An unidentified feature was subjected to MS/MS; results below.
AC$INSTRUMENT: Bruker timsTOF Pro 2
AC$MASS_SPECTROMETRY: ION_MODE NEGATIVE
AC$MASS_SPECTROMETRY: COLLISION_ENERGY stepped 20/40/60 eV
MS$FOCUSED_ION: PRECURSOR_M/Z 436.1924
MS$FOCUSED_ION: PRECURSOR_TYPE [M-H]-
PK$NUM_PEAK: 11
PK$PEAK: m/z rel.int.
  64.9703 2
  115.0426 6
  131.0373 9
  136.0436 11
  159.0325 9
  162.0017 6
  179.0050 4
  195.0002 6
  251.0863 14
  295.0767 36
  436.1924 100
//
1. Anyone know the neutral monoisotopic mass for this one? 437.1984
2. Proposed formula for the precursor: C21H30N3O5S-
3. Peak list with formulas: 179.0050 C8H5NO2S-, 162.0017 C8H4NOS-, 136.0436 C4H10NO2S-, 131.0373 C8H5NO-, 115.0426 C8H5N-
4. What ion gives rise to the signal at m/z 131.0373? C8H5NO-
5. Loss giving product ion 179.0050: C13H25N2O3
6. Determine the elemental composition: C21H31N3O5S
7. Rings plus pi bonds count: 8
8. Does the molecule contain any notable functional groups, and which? amide, sulfonamide, benzene ring, piperidine
9. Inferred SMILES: CCN(CC)S(=O)(=O)c1cccc(C(=O)NCC(=O)N2CCCC3COCCC32)c1
